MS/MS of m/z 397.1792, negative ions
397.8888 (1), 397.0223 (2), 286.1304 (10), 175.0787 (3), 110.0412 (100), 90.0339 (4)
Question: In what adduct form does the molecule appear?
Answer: [M-H]-
Question: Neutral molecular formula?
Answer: C20H23FN6O2
Question: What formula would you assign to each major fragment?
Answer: 286.1304 C14H16N5O2-, 110.0412 C6H5FN-, 90.0339 C6H4N-
Question: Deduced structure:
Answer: Cc1c(-c2cc(CN3CCC(NC(=O)Nc4ccc(F)cc4)C3)on2)cnn1C
Question: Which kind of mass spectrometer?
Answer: Bruker timsTOF Pro 2
Question: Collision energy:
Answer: 20/40/60 eV combined
Question: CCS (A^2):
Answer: 192.9
